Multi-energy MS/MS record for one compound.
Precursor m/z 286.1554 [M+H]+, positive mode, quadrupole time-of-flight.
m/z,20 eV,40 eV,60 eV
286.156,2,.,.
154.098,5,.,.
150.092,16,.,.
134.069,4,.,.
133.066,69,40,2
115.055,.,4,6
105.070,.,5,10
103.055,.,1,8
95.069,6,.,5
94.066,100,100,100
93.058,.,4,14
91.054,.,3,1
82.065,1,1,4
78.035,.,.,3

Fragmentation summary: 150.092 C9H12NO+, 133.066 C9H9O+, 105.070 C8H9+, 94.066 C6H8N+, 93.058 C6H7N+. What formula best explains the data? C16H19N3O2. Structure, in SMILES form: Cn1cccc1CNC(=O)NC1c2ccccc2CC1O.
